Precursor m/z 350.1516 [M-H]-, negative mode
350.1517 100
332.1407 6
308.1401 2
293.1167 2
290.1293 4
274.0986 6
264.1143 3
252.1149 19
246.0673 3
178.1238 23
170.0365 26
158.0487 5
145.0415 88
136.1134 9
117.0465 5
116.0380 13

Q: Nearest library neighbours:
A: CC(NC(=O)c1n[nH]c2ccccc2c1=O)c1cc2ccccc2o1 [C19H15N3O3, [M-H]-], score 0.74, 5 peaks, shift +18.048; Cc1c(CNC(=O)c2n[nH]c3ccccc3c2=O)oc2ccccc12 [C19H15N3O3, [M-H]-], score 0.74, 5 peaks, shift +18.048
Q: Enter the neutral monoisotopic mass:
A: 351.1583
Q: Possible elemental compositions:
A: C20H21N3O3 (+1.7 ppm), C15H21F4N3O2 (+5.4 ppm), C15H27FNO5P (-6.3 ppm), C8H18F5N9O (+9.8 ppm), C10H25N9OS2 (-9.9 ppm); 54 CHNOPSFCl formulas within 10 ppm
Q: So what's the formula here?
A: C20H21N3O3
Q: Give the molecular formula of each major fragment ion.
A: 252.1149 C15H14N3O-, 178.1238 C11H16NO-, 170.0365 C9H4N3O-, 145.0415 C8H5N2O-, 116.0380 C7H4N2-
Q: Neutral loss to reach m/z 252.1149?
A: C5H6O2
Q: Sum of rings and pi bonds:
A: 12
Q: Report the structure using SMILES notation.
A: Cc1ccc(C2CCCCCN2C(=O)c2n[nH]c3ccccc3c2=O)o1
Q: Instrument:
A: Bruker timsTOF Pro 2
Q: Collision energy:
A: 40 eV
Q: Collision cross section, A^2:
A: 188.7
